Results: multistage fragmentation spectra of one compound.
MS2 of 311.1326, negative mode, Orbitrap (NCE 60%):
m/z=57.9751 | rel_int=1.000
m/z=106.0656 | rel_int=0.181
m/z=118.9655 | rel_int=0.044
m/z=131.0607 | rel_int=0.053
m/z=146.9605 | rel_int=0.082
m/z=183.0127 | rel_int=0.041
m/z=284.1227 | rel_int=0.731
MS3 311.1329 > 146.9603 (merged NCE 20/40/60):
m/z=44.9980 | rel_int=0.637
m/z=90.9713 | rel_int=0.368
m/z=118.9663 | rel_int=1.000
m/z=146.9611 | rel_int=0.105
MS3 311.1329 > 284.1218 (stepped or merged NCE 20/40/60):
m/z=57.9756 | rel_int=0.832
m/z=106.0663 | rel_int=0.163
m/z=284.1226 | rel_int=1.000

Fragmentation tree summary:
C17H19N4S- -(CHN)-> C16H18N3S-
ADDUCT: [M-H]-
FORMULA: C17H20N4S
SMILES: Cc1cccc(NC2=NC(=S)N(CC#N)C23CCCCC3)c1
